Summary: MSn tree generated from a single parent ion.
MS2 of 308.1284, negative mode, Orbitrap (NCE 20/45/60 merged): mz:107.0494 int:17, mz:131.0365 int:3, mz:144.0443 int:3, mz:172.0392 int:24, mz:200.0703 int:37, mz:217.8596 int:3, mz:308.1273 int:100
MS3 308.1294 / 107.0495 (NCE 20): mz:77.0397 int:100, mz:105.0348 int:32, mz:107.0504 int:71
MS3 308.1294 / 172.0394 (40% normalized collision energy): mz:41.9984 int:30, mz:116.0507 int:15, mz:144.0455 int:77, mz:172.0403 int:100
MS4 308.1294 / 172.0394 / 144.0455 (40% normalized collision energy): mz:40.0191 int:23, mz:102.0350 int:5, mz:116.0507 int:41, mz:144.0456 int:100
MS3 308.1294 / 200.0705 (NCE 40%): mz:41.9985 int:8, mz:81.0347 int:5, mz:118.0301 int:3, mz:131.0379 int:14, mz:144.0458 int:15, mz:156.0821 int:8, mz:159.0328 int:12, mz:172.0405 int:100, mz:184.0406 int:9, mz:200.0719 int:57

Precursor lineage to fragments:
C19H18NO3-, minus C12H11NO2 gives C7H7O-
C19H18NO3-, minus C9H12O gives C10H6NO2-, minus CO gives C9H6NO-
C19H18NO3-, minus C7H8O gives C12H10NO2-
Which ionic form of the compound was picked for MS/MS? [M-H]-. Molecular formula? C19H19NO3. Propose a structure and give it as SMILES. O=c1c(CCCOCc2ccccc2)c(O)[nH]c2ccccc12.
